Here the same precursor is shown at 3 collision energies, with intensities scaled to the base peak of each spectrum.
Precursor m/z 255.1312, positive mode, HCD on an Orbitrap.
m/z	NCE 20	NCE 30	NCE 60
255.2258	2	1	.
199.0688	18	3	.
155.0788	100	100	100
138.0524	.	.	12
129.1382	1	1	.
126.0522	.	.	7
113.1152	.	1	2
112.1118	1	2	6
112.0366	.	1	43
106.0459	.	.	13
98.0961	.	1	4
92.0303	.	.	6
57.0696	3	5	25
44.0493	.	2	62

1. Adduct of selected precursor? [M+H]+
2. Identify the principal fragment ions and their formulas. 199.0688 C6H10F3N2O2+; 155.0788 C5H10F3N2+; 138.0524 C5H7F3N+; 112.0366 C3H5F3N+; 106.0459 C4H6F2N+; 57.0696 C4H9+; 44.0493 C2H6N+
3. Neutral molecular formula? C10H17F3N2O2
4. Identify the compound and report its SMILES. N1(C(=O)OC(C)(C)C)CCNC(C(F)(F)F)C1
